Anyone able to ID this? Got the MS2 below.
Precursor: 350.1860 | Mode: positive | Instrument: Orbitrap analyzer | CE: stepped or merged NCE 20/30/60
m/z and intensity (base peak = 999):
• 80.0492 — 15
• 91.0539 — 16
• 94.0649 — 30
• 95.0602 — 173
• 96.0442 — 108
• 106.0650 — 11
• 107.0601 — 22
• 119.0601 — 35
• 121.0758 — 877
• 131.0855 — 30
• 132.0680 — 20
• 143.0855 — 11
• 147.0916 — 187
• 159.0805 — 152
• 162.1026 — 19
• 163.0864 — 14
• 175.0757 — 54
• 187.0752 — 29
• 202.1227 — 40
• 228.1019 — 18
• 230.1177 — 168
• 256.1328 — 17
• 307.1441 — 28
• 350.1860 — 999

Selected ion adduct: [M+H]+
Formula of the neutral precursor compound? C21H23N3O2
Groups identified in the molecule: tertiary amine, aniline nitrogen, benzene ring, pyridine, piperazine
Suggested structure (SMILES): Cc1cc(C)c2c(CN3CCN(c4ccccn4)CC3)cc(=O)oc2c1
Compound: 5,7-dimethyl-4-{[4-(pyridin-2-yl)piperazin-1-yl]methyl}-2H-chromen-2-one
